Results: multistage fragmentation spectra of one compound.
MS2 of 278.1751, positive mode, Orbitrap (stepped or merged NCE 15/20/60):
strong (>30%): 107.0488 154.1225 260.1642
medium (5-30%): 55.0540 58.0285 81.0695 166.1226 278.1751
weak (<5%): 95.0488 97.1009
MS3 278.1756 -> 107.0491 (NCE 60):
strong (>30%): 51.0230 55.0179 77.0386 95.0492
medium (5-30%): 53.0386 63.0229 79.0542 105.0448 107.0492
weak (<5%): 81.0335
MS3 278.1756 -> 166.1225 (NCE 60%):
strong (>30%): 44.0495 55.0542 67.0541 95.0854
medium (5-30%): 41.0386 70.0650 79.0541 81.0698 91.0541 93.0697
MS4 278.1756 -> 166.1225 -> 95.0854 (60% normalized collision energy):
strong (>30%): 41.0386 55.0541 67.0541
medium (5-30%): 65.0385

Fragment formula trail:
C16H24NO3+ -(C9H17NO2)-> C7H7O+
C16H24NO3+ -(C6H8O2)-> C10H16NO+ -(C3H5NO)-> C7H11+
Adduct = [M+H]+
Formula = C16H23NO3
Smiles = CN(Cc1ccc(O)cc1)C(=O)CC1(O)CCCCC1
